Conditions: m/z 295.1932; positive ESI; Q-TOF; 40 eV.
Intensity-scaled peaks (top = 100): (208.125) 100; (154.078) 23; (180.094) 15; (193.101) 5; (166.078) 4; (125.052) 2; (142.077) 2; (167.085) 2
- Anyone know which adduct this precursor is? [M+H]+
- Elemental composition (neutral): C15H23FN4O
- How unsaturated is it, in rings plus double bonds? 6
- Inferred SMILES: CCc1ncnc(N2CCCC2CN2CCOCC2)c1F
